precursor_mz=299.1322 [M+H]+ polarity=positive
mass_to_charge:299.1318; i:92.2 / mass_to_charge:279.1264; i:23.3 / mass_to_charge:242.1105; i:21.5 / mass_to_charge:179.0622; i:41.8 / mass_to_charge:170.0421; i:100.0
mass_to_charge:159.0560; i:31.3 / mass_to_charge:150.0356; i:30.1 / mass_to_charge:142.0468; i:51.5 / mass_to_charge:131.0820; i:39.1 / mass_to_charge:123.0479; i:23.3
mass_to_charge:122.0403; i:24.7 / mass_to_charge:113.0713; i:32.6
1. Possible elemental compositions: C16H18N4S (-1.0 ppm), C17H24Cl2 (-2.0 ppm), C13H16F2N4O2 (+2.7 ppm), C16H23FS2 (+8.1 ppm); 29 CHNOPSFCl formulas within 10 ppm
2. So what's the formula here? C13H16F2N4O2
3. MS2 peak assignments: 279.1264 C13H16FN4O2+; 170.0421 C8H6F2NO+; 142.0468 C7H6F2N+; 122.0403 C7H5FN+; 113.0713 C5H9N2O+
4. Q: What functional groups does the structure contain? amide; urea; pyridine
5. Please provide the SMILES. CNC(=O)NC1CN(C(=O)c2ccc(C(C)(F)F)nc2)C1
6. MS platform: Bruker timsTOF Pro 2
7. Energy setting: stepped 20/40/60 eV
8. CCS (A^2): 168.3
